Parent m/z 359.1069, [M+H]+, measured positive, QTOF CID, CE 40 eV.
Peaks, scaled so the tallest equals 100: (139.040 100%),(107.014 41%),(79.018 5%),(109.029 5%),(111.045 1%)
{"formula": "C18H18N2O4S", "smiles": "COC(=O)c1coc(Cn2cnc3sc4c(c3c2=O)CCC(C)C4)c1"}
